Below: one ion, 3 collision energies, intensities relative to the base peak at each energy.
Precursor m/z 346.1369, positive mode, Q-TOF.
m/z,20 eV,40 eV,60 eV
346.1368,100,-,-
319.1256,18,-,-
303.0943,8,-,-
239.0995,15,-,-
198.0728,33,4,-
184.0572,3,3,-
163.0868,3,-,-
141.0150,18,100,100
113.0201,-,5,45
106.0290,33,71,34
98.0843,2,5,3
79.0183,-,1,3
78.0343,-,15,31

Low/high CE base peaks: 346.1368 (C18H18F2N3O2+) / 141.0150 (C7H3F2O+).
1. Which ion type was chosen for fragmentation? [M+H]+
2. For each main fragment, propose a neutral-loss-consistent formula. 319.1256 C17H17F2N2O2+, 239.0995 C12H13F2N2O+, 198.0728 C10H10F2NO+, 141.0150 C7H3F2O+, 113.0201 C6H3F2+, 106.0290 C6H4NO+, 78.0343 C5H4N+
3. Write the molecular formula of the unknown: C18H17F2N3O2
4. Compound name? 5-{[4-(2,4-difluorobenzoyl)-1,4-diazepan-1-yl]methyl}furan-2-carbonitrile
5. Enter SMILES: N#Cc1ccc(CN2CCCN(C(=O)c3ccc(F)cc3F)CC2)o1
